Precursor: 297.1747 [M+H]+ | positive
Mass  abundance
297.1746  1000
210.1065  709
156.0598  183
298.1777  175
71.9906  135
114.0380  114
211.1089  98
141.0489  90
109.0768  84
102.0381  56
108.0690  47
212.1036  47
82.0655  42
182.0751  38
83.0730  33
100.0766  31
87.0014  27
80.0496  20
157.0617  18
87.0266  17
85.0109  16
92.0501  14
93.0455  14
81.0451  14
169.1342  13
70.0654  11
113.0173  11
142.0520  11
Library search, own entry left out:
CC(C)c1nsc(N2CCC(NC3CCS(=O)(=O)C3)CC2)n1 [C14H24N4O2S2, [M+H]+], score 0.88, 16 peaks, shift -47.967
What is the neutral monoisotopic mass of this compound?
296.1671
Possible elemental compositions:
C14H24N4OS (+1.2 ppm), C19H21FN2 (-4.9 ppm), C13H28O5S (+5.7 ppm), C16H25ClN2O (+6.4 ppm), C14H21FN4O2 (+8.7 ppm); 17 CHNOPSFCl formulas within 10 ppm
Neutral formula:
C14H24N4OS
Identify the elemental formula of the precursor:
C14H25N4OS+
Identify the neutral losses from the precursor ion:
C4H9NO (morpholine) to 210.1065
Connectivity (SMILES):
CC(C)c1nsc(N2CCCC2CN2CCOCC2)n1
Identify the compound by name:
4-({1-[3-(propan-2-yl)-1,2,4-thiadiazol-5-yl]pyrrolidin-2-yl}methyl)morpholine
MS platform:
Bruker timsTOF Pro 2
Which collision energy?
stepped 20/40/60 eV
CCS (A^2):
167.5
